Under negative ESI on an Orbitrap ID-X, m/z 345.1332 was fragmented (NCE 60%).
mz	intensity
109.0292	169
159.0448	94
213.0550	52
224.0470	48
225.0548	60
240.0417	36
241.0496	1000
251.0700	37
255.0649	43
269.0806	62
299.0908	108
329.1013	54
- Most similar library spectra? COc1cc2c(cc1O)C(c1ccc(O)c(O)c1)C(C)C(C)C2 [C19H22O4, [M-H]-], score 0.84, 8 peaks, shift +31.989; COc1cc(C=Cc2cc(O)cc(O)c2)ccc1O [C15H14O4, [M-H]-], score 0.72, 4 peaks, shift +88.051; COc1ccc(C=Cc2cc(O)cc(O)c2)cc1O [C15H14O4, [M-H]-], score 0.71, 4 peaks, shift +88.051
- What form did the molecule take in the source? [M-H]-
- What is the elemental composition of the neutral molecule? C19H22O6
- What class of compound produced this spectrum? 9,9p-dihydroxyaryltetralin lignans
- What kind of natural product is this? Shikimates and Phenylpropanoids / Lignans
- Structural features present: phenol; alcohol; methoxy; benzene ring
- Structure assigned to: Isotaxiresinol
- Candidate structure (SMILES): COc1cc2c(cc1O)C(c1ccc(O)c(O)c1)C(CO)C(CO)C2
- Genus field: Taxus
